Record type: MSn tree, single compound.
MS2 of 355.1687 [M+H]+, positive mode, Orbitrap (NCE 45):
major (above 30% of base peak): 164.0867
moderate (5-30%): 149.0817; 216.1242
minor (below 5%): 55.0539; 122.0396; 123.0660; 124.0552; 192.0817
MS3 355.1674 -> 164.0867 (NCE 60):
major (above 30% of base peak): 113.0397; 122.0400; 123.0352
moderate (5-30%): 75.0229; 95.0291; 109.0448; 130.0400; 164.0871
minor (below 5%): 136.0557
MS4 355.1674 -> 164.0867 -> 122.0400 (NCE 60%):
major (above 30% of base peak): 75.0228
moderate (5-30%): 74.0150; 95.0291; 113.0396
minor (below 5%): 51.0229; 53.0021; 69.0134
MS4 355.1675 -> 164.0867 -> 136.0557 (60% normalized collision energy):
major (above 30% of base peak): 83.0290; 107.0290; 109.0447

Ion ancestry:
C18H20FN6O+ -(C8H9N5O)-> C10H11FN+ -(C3H6)-> C7H5FN+
C18H20FN6O+ -(C8H9N5O)-> C10H11FN+ -(C2H4)-> C8H7FN+
{"formula": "C18H19FN6O", "smiles": "CCc1cc(NC2CCCN(c3ccccc3F)C2=O)n2ncnc2n1"}
